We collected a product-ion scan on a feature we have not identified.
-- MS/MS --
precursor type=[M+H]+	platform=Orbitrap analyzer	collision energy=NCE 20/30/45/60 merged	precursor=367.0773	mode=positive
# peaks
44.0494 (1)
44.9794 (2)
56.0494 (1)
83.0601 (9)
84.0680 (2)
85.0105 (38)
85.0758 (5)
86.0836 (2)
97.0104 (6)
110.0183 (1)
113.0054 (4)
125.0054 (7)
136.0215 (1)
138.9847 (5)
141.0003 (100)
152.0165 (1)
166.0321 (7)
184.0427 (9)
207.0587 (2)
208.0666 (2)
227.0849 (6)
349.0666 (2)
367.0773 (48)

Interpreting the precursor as [M+H]+ gives M = 367.0773 - 1.0073, i.e. 366.0700 Da.
Candidates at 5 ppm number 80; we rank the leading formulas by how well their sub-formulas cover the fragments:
C11H19ClN6O2S2 +0.2 ppm, 100%
C10H19N6O3PS2 +0.7 ppm, 100%
C16H18N2O4S2 -2.1 ppm, 100%
Coverage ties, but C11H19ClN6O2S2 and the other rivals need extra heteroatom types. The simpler C16H18N2O4S2 is right (-2.1 ppm; RDBE 9).
Proposed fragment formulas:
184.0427 C8H10NO2S+, loss of C8H9NO2S
166.0321 C8H8NOS+, loss of C8H11NO3S
141.0003 C6H5O2S+, loss of C10H14N2O2S
125.0054 C6H5OS+, loss of C10H14N2O3S
97.0104 C5H5S+, loss of C11H14N2O4S
85.0105 C4H5S+, loss of C12H14N2O4S
83.0601 C4H7N2+, loss of C12H12O4S2
Conclusion: 3-{[4-(benzenesulfonyl)piperazin-1-yl]methyl}thiophene-2-carboxylic acid, C16H18N2O4S2, C1CN(Cc2ccsc2C(=O)O)CCN1S(=O)(=O)c1ccccc1.
